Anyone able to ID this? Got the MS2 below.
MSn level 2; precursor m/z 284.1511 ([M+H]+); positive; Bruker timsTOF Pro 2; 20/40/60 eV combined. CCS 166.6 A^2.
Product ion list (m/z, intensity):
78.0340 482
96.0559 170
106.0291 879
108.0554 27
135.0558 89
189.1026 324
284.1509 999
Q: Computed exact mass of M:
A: 283.1433
Q: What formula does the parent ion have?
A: C15H18N5O+
Q: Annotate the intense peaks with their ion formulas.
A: 189.1026 C11H13N2O+; 135.0558 C7H7N2O+; 106.0291 C6H4NO+; 96.0559 C4H6N3+; 78.0340 C5H4N+
Q: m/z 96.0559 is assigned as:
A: C4H6N3+
Q: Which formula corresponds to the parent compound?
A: C15H17N5O
Q: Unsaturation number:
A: 10
Q: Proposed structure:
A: O=C(c1ccncc1)N1CCC(Nc2cccnn2)CC1
